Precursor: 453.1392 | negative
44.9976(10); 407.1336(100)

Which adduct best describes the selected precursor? [M+HCOO]-
Based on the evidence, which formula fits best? C19H19F3N4O3
Which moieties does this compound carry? amide; benzene ring; pyridine; piperazine; trifluoromethyl
Enter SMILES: O=C(NCC(=O)N1CCN(c2ccccn2)CC1)c1ccc(OC(F)(F)F)cc1
Which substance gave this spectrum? N-{2-OXO-2-[4-(PYRIDIN-2-YL)PIPERAZIN-1-YL]ETHYL}-4-(TRIFLUOROMETHOXY)BENZAMIDE
Which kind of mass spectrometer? Orbitrap ID-X
Which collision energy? 15% (normalized)
